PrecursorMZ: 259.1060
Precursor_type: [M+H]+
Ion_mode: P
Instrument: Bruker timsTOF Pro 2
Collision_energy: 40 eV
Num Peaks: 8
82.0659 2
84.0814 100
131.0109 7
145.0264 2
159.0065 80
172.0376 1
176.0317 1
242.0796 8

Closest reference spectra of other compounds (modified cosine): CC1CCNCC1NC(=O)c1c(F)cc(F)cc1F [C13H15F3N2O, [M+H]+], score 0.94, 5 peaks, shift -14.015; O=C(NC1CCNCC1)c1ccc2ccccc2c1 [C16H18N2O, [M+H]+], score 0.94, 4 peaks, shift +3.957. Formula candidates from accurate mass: C8H19ClN2O5 (+1.8 ppm), C7H19N2O6P (+2.5 ppm), C12H13F3N2O (+2.8 ppm), C14H14N2O3 (-6.7 ppm), C7H14N8OS (-9.3 ppm); 24 CHNOPSFCl formulas within 10 ppm. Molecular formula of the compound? C12H13F3N2O. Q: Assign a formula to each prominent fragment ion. 242.0796 C12H11F3NO+, 159.0065 C7H2F3O+, 131.0109 C6H2F3+, 84.0814 C5H10N+. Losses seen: H3N (ammonia) to 242.0796. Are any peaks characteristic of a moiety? 84.0814 = tetrahydropyridinium (piperidine type). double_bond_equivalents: 6. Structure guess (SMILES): c1cc(C(=O)NC2CCCNC2)c(F)c(F)c1F.
